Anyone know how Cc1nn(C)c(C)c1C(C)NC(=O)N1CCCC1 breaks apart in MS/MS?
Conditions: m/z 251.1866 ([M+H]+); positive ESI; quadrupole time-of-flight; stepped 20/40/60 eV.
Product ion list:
137.1079 100
111.0922 59
180.1136 24
98.0604 18
251.1870 11
70.0289 6
141.1028 5
80.0499 4
81.0569 4
122.0826 3
121.0761 3
